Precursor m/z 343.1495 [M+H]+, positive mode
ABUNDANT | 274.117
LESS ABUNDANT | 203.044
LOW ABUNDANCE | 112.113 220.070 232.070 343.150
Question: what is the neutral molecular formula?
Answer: C14H17F3N6O
Question: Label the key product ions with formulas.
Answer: 274.117 C12H15F3N3O+, 203.044 C8H6F3N2O+
Question: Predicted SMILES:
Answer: CC(NC(=O)c1cc(C(F)(F)F)nn1C1CC1)C(C)n1cncn1
Question: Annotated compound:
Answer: 1-cyclopropyl-N-[3-(1H-1,2,4-triazol-1-yl)butan-2-yl]-3-(trifluoromethyl)-1H-pyrazole-5-carboxamide
Question: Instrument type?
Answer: Bruker timsTOF Pro 2
Question: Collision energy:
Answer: 20 eV
Question: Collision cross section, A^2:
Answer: 184.3
